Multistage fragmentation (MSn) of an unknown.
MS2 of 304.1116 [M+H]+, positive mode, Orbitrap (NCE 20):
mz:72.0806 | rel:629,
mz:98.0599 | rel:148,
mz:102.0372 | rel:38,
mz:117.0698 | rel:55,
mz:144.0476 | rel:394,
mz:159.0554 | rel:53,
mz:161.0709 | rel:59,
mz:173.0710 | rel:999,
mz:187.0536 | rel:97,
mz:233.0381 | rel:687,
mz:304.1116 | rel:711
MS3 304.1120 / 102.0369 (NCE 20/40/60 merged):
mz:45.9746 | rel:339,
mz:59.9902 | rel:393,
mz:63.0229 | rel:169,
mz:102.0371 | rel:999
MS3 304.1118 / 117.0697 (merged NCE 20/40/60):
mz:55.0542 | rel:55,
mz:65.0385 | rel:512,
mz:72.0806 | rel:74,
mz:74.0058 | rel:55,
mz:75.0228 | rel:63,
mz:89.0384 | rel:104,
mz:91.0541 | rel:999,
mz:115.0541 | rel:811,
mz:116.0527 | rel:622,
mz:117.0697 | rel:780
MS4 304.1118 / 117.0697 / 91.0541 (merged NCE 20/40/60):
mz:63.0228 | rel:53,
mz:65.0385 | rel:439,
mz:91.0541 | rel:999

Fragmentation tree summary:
C15H18N3O2S+, minus C11H10N2O2 gives C4H8NS+
{"formula": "C15H17N3O2S", "smiles": "Cc1cccc(-c2nnc(SCC(=O)N3CCCC3)o2)c1"}
